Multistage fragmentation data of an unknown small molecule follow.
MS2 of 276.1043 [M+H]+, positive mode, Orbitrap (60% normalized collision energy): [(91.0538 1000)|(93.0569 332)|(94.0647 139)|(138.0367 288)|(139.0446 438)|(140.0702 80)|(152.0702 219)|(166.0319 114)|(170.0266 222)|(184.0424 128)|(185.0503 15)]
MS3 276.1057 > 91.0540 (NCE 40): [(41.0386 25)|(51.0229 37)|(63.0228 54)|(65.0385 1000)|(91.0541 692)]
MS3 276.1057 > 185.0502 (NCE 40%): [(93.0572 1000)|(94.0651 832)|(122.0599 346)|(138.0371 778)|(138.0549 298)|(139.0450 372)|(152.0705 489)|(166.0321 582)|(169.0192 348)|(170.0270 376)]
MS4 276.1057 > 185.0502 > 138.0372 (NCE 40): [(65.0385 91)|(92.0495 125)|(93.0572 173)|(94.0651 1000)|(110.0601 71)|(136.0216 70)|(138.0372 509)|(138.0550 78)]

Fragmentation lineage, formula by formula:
C15H18NO2S+ -(C8H11NO2S)-> C7H7+
C15H18NO2S+ -(C7H7)-> C8H11NO2S+ -(CH3O2)-> C7H8NS+
- Neutral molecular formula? C15H17NO2S
- Propose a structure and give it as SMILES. COc1cc(C)nc(OC)c1SCc1ccccc1
